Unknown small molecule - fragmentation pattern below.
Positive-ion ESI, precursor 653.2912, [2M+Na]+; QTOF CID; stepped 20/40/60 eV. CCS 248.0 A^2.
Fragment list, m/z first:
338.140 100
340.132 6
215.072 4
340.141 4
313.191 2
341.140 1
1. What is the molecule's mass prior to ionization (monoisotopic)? 315.1504
2. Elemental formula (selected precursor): C30H50N2NaO8S2+
3. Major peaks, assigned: 338.140 C15H25NNaO4S+; 215.072 C8H16NaO3S+
4. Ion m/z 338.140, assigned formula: C15H25NNaO4S+
5. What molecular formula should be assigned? C15H25NO4S
6. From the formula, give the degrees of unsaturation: 4
7. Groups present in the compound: sulfone, alcohol
8. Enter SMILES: CCc1noc(C)c1CS(=O)(=O)CC1(O)CCC(C)CC1
